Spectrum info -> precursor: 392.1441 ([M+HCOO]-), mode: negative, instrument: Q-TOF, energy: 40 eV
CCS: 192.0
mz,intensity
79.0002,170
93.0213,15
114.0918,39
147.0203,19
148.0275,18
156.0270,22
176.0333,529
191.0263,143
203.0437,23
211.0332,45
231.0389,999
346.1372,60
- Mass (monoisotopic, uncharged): 347.1457
- Formula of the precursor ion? C16H21F3N3O5-
- Calculated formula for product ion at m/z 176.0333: C7H5F3NO-
- Precursor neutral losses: CH2O2 (formic acid from the adduct) to 346.1372
- State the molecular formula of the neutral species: C15H20F3N3O3
- Give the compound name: 2-ethyl-N-{[2-(2,2,2-trifluoroethoxy)pyridin-4-yl]methyl}morpholine-4-carboxamide
- SMILES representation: CCC1CN(C(=O)NCc2ccnc(OCC(F)(F)F)c2)CCO1
